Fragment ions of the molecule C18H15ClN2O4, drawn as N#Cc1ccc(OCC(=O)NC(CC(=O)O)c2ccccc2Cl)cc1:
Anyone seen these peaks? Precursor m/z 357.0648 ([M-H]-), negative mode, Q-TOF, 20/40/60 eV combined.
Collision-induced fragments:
90.035 2 C6H4N-
117.046 100
118.030 70 C7H4NO-
175.052 45 C9H7N2O2-
181.006 2 C9H6ClO2-
357.066 27 C18H14ClN2O4-
CCS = 184.0
